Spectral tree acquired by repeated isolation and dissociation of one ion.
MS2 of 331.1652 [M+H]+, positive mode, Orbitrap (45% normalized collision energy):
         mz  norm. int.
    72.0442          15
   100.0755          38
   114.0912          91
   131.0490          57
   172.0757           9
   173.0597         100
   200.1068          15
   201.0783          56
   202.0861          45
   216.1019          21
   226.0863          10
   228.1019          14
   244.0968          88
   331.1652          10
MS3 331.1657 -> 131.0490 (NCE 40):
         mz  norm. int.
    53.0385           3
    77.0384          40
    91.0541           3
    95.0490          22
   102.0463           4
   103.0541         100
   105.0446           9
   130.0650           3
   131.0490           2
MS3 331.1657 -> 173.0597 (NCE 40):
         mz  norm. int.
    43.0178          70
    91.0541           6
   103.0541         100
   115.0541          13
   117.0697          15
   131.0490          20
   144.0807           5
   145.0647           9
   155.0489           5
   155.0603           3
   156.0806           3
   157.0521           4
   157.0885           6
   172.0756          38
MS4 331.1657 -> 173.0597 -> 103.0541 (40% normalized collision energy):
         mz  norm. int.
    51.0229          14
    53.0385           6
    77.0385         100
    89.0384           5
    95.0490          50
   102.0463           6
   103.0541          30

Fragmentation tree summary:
C18H23N2O4+ -(C9H16N2O3)-> C9H7O+
C18H23N2O4+ -(C7H14N2O2)-> C11H9O2+ -(C3H2O2)-> C8H7+
- Molecular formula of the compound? C18H22N2O4
- Output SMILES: c1cccc(C2C(C(C)=O)=C(O)C(=O)N2CCN2CCOCC2)c1
- Name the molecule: 4-Acetyl-3-hydroxy-1-(2-morpholin-4-yl-ethyl)-5-phenyl-1,5-dihydro-pyrrol-2-one
